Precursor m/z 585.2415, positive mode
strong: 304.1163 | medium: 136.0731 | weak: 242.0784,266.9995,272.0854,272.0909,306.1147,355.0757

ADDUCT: [2M+Na]+
NEUTRAL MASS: 281.1263
FORMULA: C14H19NO5
RDBE: 6
SMILES: COCC1(C(=O)O)CCCN1C(=O)CCc1ccco1
INSTRUMENT: Bruker timsTOF Pro 2
COLLISION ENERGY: 20/40/60 eV combined
CCS: 223.0
